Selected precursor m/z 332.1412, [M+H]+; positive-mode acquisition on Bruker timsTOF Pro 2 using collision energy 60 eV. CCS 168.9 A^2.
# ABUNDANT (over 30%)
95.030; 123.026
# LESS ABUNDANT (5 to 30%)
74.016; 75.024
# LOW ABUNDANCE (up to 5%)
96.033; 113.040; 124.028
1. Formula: C17H18FN3O3
2. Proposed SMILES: O=C(Cc1ccon1)N1CCCN(C(=O)c2ccc(F)cc2)CC1
